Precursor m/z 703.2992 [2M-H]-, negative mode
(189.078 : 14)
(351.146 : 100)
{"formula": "C19H20N4O3", "precursor_ion": "C38H39N8O6-", "fragments": "351.146 C19H19N4O3-; 189.078 C9H9N4O-", "groups": "carboxylic acid, amide, benzene ring, pyrazole, pyrimidine", "smiles": "Cc1cc2ncc(C(=O)NCC(Cc3ccccc3)C(=O)O)c(C)n2n1", "instrument": "Bruker timsTOF Pro 2", "collision_energy": "40 eV", "ccs": "259.6"}
